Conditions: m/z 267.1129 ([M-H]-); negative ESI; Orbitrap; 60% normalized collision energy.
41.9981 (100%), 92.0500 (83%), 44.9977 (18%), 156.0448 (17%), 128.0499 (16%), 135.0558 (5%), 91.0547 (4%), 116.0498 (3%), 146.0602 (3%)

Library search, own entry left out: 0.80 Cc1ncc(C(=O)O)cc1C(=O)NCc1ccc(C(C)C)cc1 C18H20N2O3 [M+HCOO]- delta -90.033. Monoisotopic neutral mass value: 268.1212. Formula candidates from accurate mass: C11H17ClN6 (-0.5 ppm), C16H16N2O2 (-3.7 ppm), C9H21FN4S2 (+3.8 ppm); 10 CHNOPSFCl formulas within 5 ppm. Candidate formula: C16H16N2O2. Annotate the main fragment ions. 156.0448 C10H6NO-; 92.0500 C6H6N-; 41.9981 CNO-. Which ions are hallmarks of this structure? 41.9981 = cyanate. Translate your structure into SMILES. c1ccc2c(c1)CC(O)C2NC(=O)c1ccc(C)nc1.
